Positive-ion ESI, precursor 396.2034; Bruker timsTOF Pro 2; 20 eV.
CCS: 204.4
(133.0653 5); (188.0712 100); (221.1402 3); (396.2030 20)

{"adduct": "[M+H]+", "neutral_mass": "395.1957", "candidate_formulas": "C21H25N5O3 (+1.0 ppm), C21H25F4N3 (-5.9 ppm), C16H23F2N9O (-8.2 ppm); 62 CHNOPSFCl formulas within 10 ppm", "formula": "C21H25N5O3", "precursor_ion": "C21H26N5O3+", "smiles": "CCOc1ccnc(N2CCN(Cc3ncc(-c4ccc(OC)cc4)o3)CC2)n1"}
